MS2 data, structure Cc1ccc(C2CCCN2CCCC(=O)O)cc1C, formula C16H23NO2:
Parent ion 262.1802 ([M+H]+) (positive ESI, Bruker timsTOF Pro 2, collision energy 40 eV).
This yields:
91.055/14.3 | 105.070/34.0 | 117.070/22.9 | 119.086/48.0 | 128.062/9.5 | 129.070/59.3 | 131.086/49.7 | 142.078/8.5 | 143.085/10.0 | 144.094/100.0 | 157.102/9.9 | 159.117/76.8
